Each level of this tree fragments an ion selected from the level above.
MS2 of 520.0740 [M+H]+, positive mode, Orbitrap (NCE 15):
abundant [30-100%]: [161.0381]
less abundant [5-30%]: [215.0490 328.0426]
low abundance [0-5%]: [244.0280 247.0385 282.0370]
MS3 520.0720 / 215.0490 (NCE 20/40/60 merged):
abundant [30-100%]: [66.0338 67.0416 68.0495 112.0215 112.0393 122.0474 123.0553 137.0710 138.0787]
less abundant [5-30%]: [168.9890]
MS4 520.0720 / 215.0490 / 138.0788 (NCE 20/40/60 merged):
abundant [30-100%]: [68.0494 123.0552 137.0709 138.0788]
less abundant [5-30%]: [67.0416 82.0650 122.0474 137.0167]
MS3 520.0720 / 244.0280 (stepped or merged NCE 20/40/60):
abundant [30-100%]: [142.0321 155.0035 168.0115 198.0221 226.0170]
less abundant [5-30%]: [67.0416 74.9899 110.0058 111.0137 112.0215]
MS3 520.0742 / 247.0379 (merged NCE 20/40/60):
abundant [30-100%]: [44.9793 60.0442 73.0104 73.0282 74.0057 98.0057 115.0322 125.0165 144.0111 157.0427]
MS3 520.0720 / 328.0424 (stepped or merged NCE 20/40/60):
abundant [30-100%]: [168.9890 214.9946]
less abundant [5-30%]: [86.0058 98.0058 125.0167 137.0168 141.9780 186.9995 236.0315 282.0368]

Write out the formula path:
C16H22N7O7S3+, minus C8H11N5O2S2 gives C8H11N2O5S+
Formula	C16H21N7O7S3
Name	Cefminox
Smiles	S1CC(CSc2nnnn2C)=C(C(=O)O)N2C(=O)C(NC(=O)CSCC(N)C(=O)O)(OC)C12
